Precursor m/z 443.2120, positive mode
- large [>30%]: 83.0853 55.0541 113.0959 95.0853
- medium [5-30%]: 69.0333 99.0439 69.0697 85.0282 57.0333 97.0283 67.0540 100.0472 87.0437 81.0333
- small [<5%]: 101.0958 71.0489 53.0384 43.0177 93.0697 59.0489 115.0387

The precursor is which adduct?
[M+H]+
Empirical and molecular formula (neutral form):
C18H34O12
Assign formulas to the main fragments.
113.0959 C7H13O+; 83.0853 C6H11+; 55.0541 C4H7+
Name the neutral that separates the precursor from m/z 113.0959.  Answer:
C11H22O11
Which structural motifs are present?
alcohol, glycoside
Output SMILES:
CC(C)C(O)(CO)CCOC1OC(COC2OCC(O)(CO)C2O)C(O)C(O)C1O
Instrument:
Orbitrap ID-X
Collision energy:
60% (normalized)
